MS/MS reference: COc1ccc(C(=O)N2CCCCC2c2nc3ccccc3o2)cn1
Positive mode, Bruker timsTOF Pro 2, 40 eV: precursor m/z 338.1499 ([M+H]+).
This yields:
- '80.050': 21 (C5H6N+)
- '95.013': 82
- '108.045': 92 (C6H6NO+)
- '136.040': 1000 (C7H6NO2+)
